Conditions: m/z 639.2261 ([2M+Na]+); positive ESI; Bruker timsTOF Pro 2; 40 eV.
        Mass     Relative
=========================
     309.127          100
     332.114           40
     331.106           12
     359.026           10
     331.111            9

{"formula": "C15H20N2O3S"}
